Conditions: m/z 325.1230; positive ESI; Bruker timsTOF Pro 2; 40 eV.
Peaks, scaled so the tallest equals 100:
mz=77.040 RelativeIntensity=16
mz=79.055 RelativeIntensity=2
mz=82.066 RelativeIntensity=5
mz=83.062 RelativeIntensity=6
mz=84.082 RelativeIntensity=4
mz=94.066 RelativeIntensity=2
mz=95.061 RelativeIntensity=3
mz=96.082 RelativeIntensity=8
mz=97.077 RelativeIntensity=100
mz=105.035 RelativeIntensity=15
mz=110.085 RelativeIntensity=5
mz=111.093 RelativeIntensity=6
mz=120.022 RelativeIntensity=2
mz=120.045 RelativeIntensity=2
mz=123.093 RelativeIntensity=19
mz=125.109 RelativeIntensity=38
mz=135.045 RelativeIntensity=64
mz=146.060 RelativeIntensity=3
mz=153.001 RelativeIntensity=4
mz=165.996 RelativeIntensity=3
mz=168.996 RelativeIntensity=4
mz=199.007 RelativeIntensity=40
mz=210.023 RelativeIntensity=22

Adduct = [M+H]+
Formula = C15H20N2O4S
Smiles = COC(=O)c1ccccc1S(=O)(=O)N1CCN(C2CC2)CC1
Name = methyl 2-[(4-cyclopropylpiperazin-1-yl)sulfonyl]benzoate
